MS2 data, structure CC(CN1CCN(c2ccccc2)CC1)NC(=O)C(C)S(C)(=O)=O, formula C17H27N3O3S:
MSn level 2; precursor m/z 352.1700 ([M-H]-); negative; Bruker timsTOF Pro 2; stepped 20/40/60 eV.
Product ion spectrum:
over 30%: [107.0180]
5 to 30%: [78.9863; 352.1702; 91.9942]
up to 5%: [63.9631]
Collision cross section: 189.9
